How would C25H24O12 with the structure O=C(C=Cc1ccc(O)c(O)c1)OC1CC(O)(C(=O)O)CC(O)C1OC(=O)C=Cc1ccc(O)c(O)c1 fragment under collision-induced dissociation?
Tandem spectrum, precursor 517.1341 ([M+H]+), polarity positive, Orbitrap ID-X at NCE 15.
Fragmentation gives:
strong (>30%): 163.039 [C9H7O3+]
medium (5-30%): 499.126 [C25H23O11+]
weak (<5%): 337.093 [C16H17O8+]
